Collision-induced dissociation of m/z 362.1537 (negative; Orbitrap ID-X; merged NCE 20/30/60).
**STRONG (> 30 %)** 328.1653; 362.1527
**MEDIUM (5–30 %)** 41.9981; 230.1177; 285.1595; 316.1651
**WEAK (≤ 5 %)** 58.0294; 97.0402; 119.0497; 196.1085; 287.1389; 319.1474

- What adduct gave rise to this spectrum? [M-H]-
- Best-fit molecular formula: C18H25N3O3S
- Molecular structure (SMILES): O=C(CCCCC1SCC2NC(=O)NC21)NCCc1ccc(O)cc1
- Identify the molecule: Biotinyl tyramide
